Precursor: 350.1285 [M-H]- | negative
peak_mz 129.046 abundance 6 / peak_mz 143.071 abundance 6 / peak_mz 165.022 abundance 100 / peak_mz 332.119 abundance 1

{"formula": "C17H22ClN3O3", "fragments": "165.022 C8H6ClN2-, 143.071 C7H11O3-, 129.046 C8H5N2-", "rdbe": "8", "smiles": "Cn1c(CNCC(C(=O)O)C2CCOCC2)nc2ccc(Cl)cc21", "instrument": "Bruker timsTOF Pro 2", "collision_energy": "40 eV", "ccs": "188.1"}
